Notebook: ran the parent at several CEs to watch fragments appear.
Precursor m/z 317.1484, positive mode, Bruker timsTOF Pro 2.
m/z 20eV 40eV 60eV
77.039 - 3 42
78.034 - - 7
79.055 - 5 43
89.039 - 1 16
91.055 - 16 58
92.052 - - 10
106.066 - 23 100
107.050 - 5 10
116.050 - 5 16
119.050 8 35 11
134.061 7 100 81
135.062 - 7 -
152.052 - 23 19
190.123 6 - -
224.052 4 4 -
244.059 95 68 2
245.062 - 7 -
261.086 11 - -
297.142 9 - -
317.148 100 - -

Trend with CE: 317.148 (C15H20F3N2O2+) dominant early, 106.066 (C7H8N+) dominant late.
Adduct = [M+H]+
Fragments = 261.086 C11H12F3N2O2+; 244.059 C11H9F3NO2+; 134.061 C8H8NO+; 119.050 C8H7O+; 106.066 C7H8N+; 91.055 C7H7+; 89.039 C7H5+; 79.055 C6H7+
Formula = C15H19F3N2O2
Name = N-(butan-2-yl)-3-[(3,3,3-trifluoropropanamido)methyl]benzamide
Smiles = CCC(C)NC(=O)c1cccc(CNC(=O)CC(F)(F)F)c1
